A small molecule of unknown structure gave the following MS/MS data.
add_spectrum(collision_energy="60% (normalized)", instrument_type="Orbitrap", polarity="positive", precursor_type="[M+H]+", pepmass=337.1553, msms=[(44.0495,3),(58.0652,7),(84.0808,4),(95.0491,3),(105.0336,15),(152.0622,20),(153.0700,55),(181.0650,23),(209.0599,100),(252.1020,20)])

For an [M+H]+ ion, the uncharged species has mass 337.1553 - 1.0073 = 336.1480 Da.
Against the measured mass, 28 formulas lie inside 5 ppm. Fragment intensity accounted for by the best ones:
C11H22FN6O3P +1.5 ppm, 100%
C20H20N2O3 +1.9 ppm, 100%
C10H18F2N8O3 +3.1 ppm, 100%
Tie-break: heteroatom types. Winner C20H20N2O3 (+1.9 ppm, RDBE 12); runner-up C10H18F2N8O3 needs more element kinds.
The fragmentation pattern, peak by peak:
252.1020 C16H14NO2+, loss of C4H7NO
209.0599 C14H9O2+, loss of C6H12N2O
181.0650 C13H9O+, loss of C7H12N2O2
153.0700 C12H9+, loss of C8H12N2O3
152.0622 C12H8+, loss of C8H13N2O3
105.0336 C7H5O+, loss of C13H16N2O2; benzoyl
95.0491 C6H7O+, loss of C14H14N2O2
84.0808 C5H10N+, loss of C15H11NO3
58.0652 C3H8N+, loss of C17H13NO3
Rough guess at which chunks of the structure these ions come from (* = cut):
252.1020 *CCN(*)C(=O)c1ccc(C(=O)c2ccccc2)cc1
209.0599 *C(=O)c1ccc(C(=O)c2ccccc2)cc1
181.0650 *c1ccc(C(=O)c2ccccc2)cc1
105.0336 *C(=O)c1ccccc1
Pretty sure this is 4-(4-benzoylbenzoyl)-3,3-dimethylpiperazin-2-one, C20H20N2O3, SMILES CC1(C)C(=O)NCCN1C(=O)c1ccc(C(=O)c2ccccc2)cc1.
